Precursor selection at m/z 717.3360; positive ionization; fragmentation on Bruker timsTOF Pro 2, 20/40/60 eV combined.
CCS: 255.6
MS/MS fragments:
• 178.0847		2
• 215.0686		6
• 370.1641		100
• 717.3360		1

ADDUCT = [2M+Na]+
FORMULA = C19H25NO5
SMILES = c1(OCC2CC2)ccccc1C(=O)N(CCC(=O)O)C1CCOCC1
